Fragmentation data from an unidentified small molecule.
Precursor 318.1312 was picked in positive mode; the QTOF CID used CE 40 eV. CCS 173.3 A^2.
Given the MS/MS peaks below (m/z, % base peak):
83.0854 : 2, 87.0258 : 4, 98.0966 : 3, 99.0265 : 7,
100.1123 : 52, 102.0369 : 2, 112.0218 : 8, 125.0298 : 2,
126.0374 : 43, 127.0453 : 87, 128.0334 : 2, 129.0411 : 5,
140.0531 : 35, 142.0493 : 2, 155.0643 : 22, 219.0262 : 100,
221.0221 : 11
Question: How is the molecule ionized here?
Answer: [M+H]+
Question: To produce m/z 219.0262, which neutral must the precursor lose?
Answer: C6H13N
Question: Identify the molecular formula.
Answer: C13H23N3O2S2
Question: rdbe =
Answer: 4
Question: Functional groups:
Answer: sulfonamide; piperidine; thiazole
Question: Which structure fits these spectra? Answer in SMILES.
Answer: CCc1cnc(CCNS(=O)(=O)N2CCCC(C)C2)s1
